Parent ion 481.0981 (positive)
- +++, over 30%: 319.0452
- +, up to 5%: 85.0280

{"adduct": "[M+H]+", "formula": "C21H20O13", "class": "Flavonoid glycosides", "np_class": "Shikimates and Phenylpropanoids / Flavonoids", "smiles": "O=c1c(O)c(-c2ccc(O)c(O)c2)oc2cc(OC3OC(CO)C(O)C(O)C3O)c(O)c(O)c12", "name": "Quercetagitrin", "main_family": "Asteraceae", "instrument": "Orbitrap ID-X", "collision_energy": "NCE 20%"}
